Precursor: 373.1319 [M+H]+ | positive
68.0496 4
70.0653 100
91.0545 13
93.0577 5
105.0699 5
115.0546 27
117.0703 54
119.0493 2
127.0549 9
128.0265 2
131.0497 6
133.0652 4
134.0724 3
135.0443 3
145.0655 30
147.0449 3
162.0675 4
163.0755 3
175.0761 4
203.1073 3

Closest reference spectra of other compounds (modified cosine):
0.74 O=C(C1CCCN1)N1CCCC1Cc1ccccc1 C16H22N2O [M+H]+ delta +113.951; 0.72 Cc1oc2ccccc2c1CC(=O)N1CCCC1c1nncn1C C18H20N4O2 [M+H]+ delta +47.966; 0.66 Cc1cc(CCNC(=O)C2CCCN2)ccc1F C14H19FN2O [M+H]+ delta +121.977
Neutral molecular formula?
C20H21ClN2O3
Give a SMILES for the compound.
O=C(Nc1cccc(Cl)c1)N1CCCC1c1ccc2c(c1)OCCCO2
Instrument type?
Bruker timsTOF Pro 2
Which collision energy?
60 eV
CCS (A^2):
188.8
